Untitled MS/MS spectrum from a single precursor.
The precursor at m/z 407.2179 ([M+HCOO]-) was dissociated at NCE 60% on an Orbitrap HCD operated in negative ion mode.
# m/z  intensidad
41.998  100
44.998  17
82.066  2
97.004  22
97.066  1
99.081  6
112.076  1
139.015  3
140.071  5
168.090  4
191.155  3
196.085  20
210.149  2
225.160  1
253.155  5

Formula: C20H30N2O4
Substructure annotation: amide; aldehyde; carbamate; benzene ring
What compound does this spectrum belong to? Z-Ile-Leu-aldehyde
SMILES: CCC(C)C(NC(=O)OCc1ccccc1)C(=O)NC(C=O)CC(C)C
